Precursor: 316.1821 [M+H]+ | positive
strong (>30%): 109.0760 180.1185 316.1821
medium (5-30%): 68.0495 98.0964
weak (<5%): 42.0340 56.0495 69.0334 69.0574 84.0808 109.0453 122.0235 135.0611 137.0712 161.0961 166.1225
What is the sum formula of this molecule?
C18H22FN3O
Count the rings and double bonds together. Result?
9
Identify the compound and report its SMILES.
Cc1n[nH]c(C)c1CC(=O)N1CCC(c2ccccc2F)CC1
Which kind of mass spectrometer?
Orbitrap ID-X
CE:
NCE 20/45/60 merged
